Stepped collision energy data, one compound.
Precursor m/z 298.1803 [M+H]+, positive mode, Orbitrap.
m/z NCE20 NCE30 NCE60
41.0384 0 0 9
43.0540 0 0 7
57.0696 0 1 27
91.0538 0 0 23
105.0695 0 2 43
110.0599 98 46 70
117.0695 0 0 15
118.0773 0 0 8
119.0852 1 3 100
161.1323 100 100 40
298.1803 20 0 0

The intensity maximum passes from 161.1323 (C12H17+) at low energy to 119.0852 (C9H11+) at high energy.
FORMULA	C19H23NO2
CLASS	Prenol lipids / Monoterpenoids
NAME	ibuprofen piconol
SMILES	CC(C)Cc1ccc(C(C)C(=O)OCc2ccccn2)cc1
